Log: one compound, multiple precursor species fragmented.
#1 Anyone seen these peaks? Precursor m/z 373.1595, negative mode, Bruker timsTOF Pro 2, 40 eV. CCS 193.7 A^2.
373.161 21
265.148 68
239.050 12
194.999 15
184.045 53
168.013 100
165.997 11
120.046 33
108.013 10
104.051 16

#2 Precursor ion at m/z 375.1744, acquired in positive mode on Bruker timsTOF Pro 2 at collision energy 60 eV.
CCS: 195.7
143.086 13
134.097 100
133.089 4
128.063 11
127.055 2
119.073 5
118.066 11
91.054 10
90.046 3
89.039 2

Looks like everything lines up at 374.1668 from 373.1595 as [M-H]-; 374.1671 from 375.1744 as [M+H]+ neutral.
1. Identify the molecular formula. C20H26N2O3S
2. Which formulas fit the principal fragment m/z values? from the [M+H]+ precursor, 143.086 C11H11+, 134.097 C9H12N+, 128.063 C10H8+, 118.066 C8H8N+, 91.054 C7H7+
3. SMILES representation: CC(C)Cc1ccccc1C(=O)NCc1ccc(S(=O)(=O)N(C)C)cc1
